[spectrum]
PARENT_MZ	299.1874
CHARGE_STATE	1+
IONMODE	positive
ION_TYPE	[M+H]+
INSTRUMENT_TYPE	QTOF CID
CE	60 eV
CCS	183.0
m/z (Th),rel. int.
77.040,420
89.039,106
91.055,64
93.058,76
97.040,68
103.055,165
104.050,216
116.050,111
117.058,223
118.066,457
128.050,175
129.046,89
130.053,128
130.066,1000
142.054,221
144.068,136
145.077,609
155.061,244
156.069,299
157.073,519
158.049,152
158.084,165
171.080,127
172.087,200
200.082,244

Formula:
C17H22N4O
Deduced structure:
Cc1c(NC(=O)NCC2(C)CCC2)cnn1-c1ccccc1
Identified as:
1-(5-methyl-1-phenyl-1H-pyrazol-4-yl)-3-[(1-methylcyclobutyl)methyl]urea
